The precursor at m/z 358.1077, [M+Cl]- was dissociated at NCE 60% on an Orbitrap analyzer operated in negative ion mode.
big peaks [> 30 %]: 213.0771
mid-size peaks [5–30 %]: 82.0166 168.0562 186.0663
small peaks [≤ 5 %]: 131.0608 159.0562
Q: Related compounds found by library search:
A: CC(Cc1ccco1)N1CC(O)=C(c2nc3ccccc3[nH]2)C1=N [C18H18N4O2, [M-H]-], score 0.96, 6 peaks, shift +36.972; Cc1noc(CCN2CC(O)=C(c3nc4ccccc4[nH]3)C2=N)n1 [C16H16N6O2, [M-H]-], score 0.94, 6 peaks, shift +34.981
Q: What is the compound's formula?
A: C17H17N5O2
Q: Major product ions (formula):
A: 213.0771 C11H9N4O-; 168.0562 C10H6N3-; 159.0562 C9H7N2O-; 131.0608 C8H7N2-
Q: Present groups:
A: benzene ring; imidazole
Q: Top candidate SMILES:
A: Cc1noc(C)c1CN1CC(O)=C(c2nc3ccccc3[nH]2)C1=N
